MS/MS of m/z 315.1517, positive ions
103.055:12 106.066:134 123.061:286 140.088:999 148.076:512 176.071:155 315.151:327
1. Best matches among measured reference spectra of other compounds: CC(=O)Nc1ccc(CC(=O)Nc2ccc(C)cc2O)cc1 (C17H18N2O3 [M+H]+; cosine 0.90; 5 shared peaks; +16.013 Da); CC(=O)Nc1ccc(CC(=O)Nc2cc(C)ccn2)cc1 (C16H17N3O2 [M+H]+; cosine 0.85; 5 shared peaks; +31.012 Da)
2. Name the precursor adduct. [M+H]+
3. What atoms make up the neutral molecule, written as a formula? C18H19FN2O2
4. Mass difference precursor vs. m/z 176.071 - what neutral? C8H10FN
5. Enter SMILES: CC(=O)Nc1ccc(CC(=O)NCCc2cccc(F)c2)cc1
6. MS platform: Bruker timsTOF Pro 2
7. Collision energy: 20 eV
